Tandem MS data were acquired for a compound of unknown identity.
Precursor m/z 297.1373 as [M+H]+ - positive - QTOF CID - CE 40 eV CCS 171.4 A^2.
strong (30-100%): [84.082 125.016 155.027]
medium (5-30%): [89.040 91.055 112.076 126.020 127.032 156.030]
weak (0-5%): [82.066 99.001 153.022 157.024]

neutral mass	296.1292
fragments	155.027 C8H8ClO+; 125.016 C7H6Cl+; 84.082 C5H10N+
formula	C15H21ClN2O2
smiles	O=C(N(C)Cc1cc(Cl)ccc1OC)C1(C)CCNC1
name	N-[(5-chloro-2-methoxyphenyl)methyl]-N,3-dimethylpyrrolidine-3-carboxamide
